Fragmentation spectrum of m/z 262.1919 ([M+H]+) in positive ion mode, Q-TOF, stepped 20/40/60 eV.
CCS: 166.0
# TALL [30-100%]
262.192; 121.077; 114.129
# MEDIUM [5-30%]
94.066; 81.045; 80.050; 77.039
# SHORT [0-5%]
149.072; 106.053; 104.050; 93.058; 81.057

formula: C15H23N3O
smiles: CCC1(CC)CN(C(=O)C2CCc3cn[nH]c3C2)C1
